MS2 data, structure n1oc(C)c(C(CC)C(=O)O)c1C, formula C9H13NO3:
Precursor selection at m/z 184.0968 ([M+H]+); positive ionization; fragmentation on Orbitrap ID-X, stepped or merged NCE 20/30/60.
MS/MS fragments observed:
# over 30%
184.097 [C9H14NO3+] / 43.018 [C2H3O+]
# 5 to 30%
114.091 / 96.080 [C6H10N+] / 79.054
# up to 5%
138.091 [C8H12NO+] / 124.075 [C7H10NO+] / 97.065 / 81.070 / 81.057 [C5H7N+] / 72.080 / 42.034
